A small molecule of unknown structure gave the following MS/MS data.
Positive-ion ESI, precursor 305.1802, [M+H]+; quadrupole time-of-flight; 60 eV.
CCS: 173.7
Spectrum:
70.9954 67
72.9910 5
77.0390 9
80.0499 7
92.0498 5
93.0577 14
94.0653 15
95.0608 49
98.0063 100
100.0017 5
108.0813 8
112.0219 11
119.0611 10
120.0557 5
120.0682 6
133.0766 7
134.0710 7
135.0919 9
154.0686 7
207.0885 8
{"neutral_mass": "304.1722", "precursor_ion": "C16H25N4S+", "fragments": "135.0919 C8H11N2+; 133.0766 C8H9N2+; 119.0611 C7H7N2+; 108.0813 C7H10N+; 98.0063 C4H4NS+; 95.0608 C5H7N2+; 94.0653 C6H8N+; 93.0577 C6H7N+", "formula": "C16H24N4S", "rdbe": "7", "groups": "tertiary amine; pyrrolidine; pyrazole; thiazole", "smiles": "Cn1cc(C2CCCN2Cc2csc(C(C)(C)C)n2)cn1"}
